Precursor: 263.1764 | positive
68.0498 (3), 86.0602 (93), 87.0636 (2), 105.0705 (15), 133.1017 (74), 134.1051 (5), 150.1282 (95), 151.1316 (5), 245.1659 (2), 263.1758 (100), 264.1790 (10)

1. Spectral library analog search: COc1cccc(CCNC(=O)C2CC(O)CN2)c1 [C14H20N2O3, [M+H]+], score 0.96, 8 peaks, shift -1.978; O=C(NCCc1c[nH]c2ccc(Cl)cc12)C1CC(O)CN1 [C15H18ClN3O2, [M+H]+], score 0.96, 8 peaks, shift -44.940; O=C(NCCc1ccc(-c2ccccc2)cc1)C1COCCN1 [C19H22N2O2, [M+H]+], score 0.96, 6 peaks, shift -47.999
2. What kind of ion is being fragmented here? [M+H]+
3. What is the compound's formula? C15H22N2O2
4. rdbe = 6
5. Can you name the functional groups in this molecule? amide; alcohol; secondary amine; benzene ring; pyrrolidine
6. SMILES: C(c1ccccc1C)C(C)NC(=O)C1CC(O)CN1
7. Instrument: Bruker timsTOF Pro 2
8. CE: 20 eV
9. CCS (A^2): 161.5
